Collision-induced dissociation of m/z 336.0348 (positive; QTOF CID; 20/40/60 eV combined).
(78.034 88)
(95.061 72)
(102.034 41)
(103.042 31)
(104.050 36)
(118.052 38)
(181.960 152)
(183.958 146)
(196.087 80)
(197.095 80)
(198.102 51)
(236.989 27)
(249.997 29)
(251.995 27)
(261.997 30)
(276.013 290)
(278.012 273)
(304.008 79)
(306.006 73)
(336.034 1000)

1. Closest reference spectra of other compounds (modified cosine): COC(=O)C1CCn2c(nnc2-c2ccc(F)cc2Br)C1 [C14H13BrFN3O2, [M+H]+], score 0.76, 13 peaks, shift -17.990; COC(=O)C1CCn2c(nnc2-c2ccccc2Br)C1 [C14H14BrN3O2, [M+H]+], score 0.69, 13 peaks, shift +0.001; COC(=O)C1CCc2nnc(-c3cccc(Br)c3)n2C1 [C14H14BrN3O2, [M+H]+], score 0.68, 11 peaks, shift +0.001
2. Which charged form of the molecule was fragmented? [M+H]+
3. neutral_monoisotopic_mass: 335.0269
4. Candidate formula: C14H14BrN3O2
5. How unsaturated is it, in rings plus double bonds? 9
6. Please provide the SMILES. COC(=O)C1CCc2nnc(-c3ccccc3Br)n2C1
